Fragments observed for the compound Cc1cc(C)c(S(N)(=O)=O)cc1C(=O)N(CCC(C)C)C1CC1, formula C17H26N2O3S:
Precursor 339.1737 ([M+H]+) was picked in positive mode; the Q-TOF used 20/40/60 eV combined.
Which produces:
77.0392 4
91.0545 2
103.0547 16
119.0494 3
131.0503 6
138.0137 2
149.0062 8
166.0088 12
167.0166 9
195.0117 14
212.0386 100
339.1744 6
Collision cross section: 183.1
